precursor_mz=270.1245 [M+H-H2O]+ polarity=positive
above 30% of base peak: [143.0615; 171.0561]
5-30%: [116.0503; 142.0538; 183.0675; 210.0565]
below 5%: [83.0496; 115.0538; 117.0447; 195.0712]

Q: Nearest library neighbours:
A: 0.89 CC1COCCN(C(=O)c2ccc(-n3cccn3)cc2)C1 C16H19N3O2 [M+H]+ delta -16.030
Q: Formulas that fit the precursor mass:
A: C7H19ClFN7O2 (+1.8 ppm), C15H17N3O3 (+2.8 ppm), C11H23ClFNO4 (-7.6 ppm); 28 CHNOPSFCl formulas within 10 ppm
Q: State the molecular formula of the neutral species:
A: C15H17N3O3
Q: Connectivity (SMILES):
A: O=C(NC(C)C(C)C(=O)O)c1ccc(-n2cccn2)cc1
Q: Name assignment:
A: 2-methyl-3-{[4-(1H-pyrazol-1-yl)phenyl]formamido}butanoic acid
Q: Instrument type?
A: Bruker timsTOF Pro 2
Q: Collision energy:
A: 40 eV
Q: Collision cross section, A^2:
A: 162.0
